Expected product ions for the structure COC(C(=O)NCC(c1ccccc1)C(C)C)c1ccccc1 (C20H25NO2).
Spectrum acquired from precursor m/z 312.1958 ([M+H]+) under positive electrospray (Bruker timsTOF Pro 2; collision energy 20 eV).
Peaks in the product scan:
mz,intensity,formula
91.055,50,C7H7+
105.070,23,C8H9+
106.066,35,C7H8N+
120.081,76,C8H10N+
136.076,40,C8H10NO+
145.101,27,C11H13+
148.076,28,C9H10NO+
162.128,107,C11H16N+
252.175,999,C18H22N+
280.170,87,C19H22NO+
CCS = 258.3
